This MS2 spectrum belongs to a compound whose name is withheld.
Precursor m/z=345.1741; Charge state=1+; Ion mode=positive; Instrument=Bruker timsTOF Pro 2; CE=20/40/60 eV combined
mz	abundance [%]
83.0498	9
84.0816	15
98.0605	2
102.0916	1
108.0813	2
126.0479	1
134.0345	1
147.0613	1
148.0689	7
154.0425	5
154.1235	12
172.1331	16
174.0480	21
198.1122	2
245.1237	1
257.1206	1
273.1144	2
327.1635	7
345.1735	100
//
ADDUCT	[M+H]+
FRAGMENTS	327.1635 C15H21F2N4O2+, 174.0480 C6H6F2N3O+, 172.1331 C9H18NO2+, 154.1235 C9H16NO+, 148.0689 C5H8F2N3+, 84.0816 C5H10N+, 83.0498 C5H7O+
FORMULA	C15H22F2N4O3
GROUPS	urea; morpholine; pyrazole
SMILES	CC1(C)CN(C(=O)Nc2ccn(CC(F)F)n2)CC2(CCOC2)O1
